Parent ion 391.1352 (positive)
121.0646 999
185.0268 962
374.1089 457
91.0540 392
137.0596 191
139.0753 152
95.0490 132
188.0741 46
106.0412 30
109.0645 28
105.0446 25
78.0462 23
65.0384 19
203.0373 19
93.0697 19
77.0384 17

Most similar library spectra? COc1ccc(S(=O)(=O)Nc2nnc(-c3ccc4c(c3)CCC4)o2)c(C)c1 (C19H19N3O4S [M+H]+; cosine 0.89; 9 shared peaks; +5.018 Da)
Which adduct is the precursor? [M+NH4]+
Formulas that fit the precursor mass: C16H23NO5S2 (-1.0 ppm), C11H24ClN5O3S2 (+1.2 ppm), C15H23Cl2F2NO3 (-2.5 ppm), C10H20ClF4N3O5 (-3.7 ppm); 59 CHNOPSFCl formulas within 5 ppm
Elemental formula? C16H23NO5S2
Parent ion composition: C16H27N2O5S2+
Note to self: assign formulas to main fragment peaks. 374.1089 C16H24NO5S2+, 188.0741 C8H14NO2S+, 185.0268 C8H9O3S+, 121.0646 C8H9O+, 106.0412 C7H6O+, 91.0540 C7H7+
Write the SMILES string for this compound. S1(=O)(=O)CCC2(CCCN(S(=O)(=O)c3ccc(OC)cc3C)C2)C1
Instrument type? Orbitrap ID-X
Which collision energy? merged NCE 15/20/60
